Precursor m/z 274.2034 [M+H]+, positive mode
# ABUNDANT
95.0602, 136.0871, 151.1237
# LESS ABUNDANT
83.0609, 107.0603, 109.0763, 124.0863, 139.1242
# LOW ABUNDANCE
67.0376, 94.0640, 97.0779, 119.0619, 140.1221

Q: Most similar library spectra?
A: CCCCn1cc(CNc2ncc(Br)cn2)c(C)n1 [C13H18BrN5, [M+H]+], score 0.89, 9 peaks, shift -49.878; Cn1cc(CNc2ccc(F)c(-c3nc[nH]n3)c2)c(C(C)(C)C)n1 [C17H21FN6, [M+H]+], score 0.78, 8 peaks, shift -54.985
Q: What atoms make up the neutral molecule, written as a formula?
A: C15H23N5
Q: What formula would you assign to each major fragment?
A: 151.1237 C9H15N2+; 139.1242 C8H15N2+; 136.0871 C7H10N3+; 95.0602 C5H7N2+; 83.0609 C4H7N2+
Q: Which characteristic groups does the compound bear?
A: pyrazole; pyrimidine
Q: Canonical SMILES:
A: CCCCn1cc(CNc2nc(C)cc(C)n2)c(C)n1
Q: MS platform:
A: Bruker timsTOF Pro 2
Q: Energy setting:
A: 40 eV
Q: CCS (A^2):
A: 168.5
